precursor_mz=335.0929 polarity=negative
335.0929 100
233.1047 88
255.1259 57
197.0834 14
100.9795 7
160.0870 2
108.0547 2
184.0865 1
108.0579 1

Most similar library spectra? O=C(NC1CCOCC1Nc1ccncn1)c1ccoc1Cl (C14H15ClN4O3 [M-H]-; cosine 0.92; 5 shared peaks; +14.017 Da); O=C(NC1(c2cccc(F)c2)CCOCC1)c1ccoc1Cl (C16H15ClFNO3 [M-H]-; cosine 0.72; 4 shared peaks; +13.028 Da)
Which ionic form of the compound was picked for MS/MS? [M-H]-
Formula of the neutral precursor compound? C15H17ClN4O3
double_bond_equivalents: 9
Detected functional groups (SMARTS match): amide, furan, pyrimidine, aryl chloride
Candidate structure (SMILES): Cc1nccc(NC2COCCC2NC(=O)c2ccoc2Cl)n1
Which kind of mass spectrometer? Bruker timsTOF Pro 2
Collision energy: stepped 20/40/60 eV
CCS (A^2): 188.8
